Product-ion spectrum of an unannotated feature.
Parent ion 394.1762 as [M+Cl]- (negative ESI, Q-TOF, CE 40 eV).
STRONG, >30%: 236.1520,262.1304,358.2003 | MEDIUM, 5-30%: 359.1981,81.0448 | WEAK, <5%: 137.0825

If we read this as [M+Cl]-, the neutral should be 394.1762 - 34.9694 = 359.2068 Da.
Of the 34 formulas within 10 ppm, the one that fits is C17H25N7O2 (-0.5 ppm, RDBE 9).
Going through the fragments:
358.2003 C17H24N7O2-, loss of hydrogen chloride (ClH)
262.1304 C12H16N5O2-, loss of C5H9ClN2
236.1520 C11H18N5O-, loss of C6H7ClN2O
81.0448 C4H5N2-, loss of C13H20ClN5O2
Fragment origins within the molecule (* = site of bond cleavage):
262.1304 *C(=O)NC1CCOCC1Nc1cc(N(C)C)ncn1
236.1520 *NC1CCOCC1Nc1cc(N(C)C)ncn1
81.0448 *n1cncc1C
Our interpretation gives N-[(3S,4S)-3-{[6-(dimethylamino)pyrimidin-4-yl]amino}oxan-4-yl]-2-(5-methyl-1H-imidazol-1-yl)acetamide (C17H25N7O2): Cc1cncn1CC(=O)NC1CCOCC1Nc1cc(N(C)C)ncn1
